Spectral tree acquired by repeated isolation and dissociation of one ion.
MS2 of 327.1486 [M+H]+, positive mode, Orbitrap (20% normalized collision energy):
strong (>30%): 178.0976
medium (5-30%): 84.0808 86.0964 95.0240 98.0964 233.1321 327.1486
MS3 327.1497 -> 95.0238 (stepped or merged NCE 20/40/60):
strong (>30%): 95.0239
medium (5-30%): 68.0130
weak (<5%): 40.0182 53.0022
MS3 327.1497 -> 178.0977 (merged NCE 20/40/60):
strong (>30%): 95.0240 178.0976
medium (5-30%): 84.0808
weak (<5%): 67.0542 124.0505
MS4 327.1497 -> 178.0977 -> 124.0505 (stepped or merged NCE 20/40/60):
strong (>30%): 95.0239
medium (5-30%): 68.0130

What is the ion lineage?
C14H23N4O3S+ -(C10H20N2O2S)-> C4H3N2O+
C14H23N4O3S+ -(C5H11NO2S)-> C9H12N3O+ -(C4H6)-> C5H6N3O+
1. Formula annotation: C14H22N4O3S
2. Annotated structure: C1(S(=O)(=O)N2CCCCC2)CCN(C(=O)c2cn[nH]c2)CC1
